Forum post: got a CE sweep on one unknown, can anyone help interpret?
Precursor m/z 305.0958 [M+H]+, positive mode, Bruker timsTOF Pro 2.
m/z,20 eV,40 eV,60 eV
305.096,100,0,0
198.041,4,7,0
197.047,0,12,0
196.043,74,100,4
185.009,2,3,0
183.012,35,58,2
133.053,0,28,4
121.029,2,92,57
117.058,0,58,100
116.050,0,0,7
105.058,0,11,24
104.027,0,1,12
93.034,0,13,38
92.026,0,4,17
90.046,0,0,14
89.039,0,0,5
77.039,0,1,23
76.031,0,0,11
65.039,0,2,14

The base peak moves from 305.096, C15H17N2O3S+, at the lowest energy to 117.058, C8H7N+, at the highest.
Question: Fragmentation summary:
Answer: 196.043 C9H10NO2S+; 183.012 C8H7O3S+; 133.053 C8H7NO+; 117.058 C8H7N+; 105.058 C7H7N+; 104.027 C7H4O+; 77.039 C6H5+; 76.031 C6H4+
Question: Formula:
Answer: C15H16N2O3S
Question: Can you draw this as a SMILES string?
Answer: Cc1cccc(N(C)C(=O)c2ccc(S(C)(=O)=O)cc2)n1
Question: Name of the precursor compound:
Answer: 4-methanesulfonyl-N-methyl-N-(6-methylpyridin-2-yl)benzamide
